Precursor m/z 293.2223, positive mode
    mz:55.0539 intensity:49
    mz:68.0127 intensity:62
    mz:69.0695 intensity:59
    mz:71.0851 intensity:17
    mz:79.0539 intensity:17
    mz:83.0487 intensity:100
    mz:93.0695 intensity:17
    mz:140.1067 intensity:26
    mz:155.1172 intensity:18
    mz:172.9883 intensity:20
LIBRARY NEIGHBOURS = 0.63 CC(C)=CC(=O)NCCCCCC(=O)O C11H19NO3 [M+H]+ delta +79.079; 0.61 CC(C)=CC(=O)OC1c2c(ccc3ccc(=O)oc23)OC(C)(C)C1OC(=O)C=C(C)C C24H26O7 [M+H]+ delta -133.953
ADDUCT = [M+H-H2O]+
NEUTRAL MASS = 310.2256
FORMULA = C17H30N2O3
FRAGMENTS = 83.0487 C5H7O+; 69.0695 C5H9+; 68.0127 C3H2NO+
RDBE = 4
SMILES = CCCCCC(O)CCC(=O)NNC1=CC(=O)CC(C)(C)C1
INSTRUMENT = Orbitrap ID-X
COLLISION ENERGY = NCE 60%
